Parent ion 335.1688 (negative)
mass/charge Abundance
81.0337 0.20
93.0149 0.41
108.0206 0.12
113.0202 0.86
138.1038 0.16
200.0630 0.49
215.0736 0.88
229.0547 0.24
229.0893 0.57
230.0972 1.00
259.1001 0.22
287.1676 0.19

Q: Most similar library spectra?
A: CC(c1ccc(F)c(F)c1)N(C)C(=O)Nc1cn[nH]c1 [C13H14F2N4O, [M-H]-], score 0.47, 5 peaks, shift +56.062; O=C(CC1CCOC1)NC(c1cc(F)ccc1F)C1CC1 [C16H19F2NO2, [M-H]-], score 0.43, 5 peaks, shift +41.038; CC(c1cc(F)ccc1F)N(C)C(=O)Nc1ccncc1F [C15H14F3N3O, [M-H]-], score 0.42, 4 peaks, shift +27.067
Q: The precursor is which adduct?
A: [M-H]-
Q: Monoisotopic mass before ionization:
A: 336.1762
Q: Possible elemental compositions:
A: C17H22F2N4O (-0.3 ppm), C16H26F2O5 (+3.7 ppm), C16H27ClF2N2O (-5.7 ppm), C14H26ClFN4O2 (+9.7 ppm); 33 CHNOPSFCl formulas within 10 ppm
Q: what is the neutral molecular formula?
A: C17H22F2N4O
Q: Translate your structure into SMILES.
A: CC(c1cc(F)ccc1F)N(C)C(=O)Nc1cnn(C(C)(C)C)c1
Q: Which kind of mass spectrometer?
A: Bruker timsTOF Pro 2
Q: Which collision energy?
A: 40 eV
Q: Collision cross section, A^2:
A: 188.2
